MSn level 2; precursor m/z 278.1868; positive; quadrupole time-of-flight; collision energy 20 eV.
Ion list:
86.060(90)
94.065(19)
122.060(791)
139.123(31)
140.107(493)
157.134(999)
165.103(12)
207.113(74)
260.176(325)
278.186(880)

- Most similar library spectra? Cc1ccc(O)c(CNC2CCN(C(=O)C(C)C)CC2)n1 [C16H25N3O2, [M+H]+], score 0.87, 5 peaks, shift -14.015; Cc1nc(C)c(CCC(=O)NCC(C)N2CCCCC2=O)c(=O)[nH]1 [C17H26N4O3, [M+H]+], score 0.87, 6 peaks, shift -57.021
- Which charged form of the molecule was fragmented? [M+H]+
- Monoisotopic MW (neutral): 277.1790
- Formula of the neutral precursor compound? C15H23N3O2
- Main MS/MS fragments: 260.176 C15H22N3O+; 207.113 C11H15N2O2+; 157.134 C8H17N2O+; 140.107 C8H14NO+; 139.123 C8H15N2+; 122.060 C7H8NO+; 86.060 C4H8NO+
- Which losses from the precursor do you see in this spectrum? H2O (water) to 260.176
- Please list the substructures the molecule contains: amide, tertiary amine, pyridine, piperazine
- SMILES: CC(=O)N1CCN(Cc2nc(C)ccc2O)C(C)(C)C1
